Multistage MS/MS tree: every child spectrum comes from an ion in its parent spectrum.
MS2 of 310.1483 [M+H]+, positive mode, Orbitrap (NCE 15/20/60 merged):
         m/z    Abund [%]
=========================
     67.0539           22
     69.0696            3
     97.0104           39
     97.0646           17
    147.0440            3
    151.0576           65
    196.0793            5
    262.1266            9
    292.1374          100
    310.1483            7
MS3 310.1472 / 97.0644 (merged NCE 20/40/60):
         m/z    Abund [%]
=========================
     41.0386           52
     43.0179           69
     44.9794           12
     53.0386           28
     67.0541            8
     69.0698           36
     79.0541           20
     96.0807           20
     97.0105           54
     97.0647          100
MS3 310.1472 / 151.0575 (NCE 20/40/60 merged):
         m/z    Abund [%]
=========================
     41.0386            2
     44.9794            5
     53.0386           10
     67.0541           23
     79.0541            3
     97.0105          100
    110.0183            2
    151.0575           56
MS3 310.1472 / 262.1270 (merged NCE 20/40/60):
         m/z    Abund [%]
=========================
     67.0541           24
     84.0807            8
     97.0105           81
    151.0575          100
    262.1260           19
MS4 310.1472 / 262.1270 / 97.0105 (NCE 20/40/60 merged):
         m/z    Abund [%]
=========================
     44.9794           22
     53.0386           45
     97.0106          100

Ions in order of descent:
C16H24NO3S+, minus C10H15NO2S gives C6H9O+
C16H24NO3S+, minus C7H13NO3 gives C9H11S+
C16H24NO3S+, minus CH4O2 gives C15H20NOS+, minus C10H15NO gives C5H5S+
Empirical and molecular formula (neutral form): C16H23NO3S
Structure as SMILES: C1CCCC1(C(=O)NCC1(O)CCOCC1)c1cccs1
